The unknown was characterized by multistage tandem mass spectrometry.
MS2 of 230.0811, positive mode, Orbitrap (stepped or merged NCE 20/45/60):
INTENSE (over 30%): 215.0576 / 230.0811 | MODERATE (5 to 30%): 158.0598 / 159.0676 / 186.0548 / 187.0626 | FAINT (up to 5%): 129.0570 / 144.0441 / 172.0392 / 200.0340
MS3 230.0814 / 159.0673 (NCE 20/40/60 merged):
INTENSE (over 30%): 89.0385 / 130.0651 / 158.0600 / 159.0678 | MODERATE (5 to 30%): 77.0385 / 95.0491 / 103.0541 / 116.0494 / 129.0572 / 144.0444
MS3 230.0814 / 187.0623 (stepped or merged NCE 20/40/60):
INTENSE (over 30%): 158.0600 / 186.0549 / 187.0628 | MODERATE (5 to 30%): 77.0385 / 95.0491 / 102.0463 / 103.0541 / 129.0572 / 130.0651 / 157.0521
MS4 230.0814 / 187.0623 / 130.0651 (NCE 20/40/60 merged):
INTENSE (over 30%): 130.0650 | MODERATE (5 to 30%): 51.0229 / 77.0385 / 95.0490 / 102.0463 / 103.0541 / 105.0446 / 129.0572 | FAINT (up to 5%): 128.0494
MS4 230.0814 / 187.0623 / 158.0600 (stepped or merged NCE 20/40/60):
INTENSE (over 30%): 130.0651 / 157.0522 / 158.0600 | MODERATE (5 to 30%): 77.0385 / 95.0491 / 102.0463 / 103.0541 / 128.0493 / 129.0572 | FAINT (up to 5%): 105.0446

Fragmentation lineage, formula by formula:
C13H12NO3+, minus C2H3O gives C11H9NO2+, minus CHO gives C10H8NO+
{"adduct": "[M+H]+", "formula": "C13H11NO3", "class": "Organoheterocyclic compounds / Quinolines and derivatives", "smiles": "c12nc3cc(OC)ccc3c(OC)c1cco2", "name": "Evolitrine"}
